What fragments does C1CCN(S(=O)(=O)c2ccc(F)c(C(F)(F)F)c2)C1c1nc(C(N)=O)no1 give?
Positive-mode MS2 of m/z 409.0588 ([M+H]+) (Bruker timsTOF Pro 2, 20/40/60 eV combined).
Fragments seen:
{"peak_list": [[298.0341, 7], [296.0368, 100], [228.9756, 2], [226.9790, 42], [191.0233, 26], [163.0173, 80]]}
CCS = 184.9
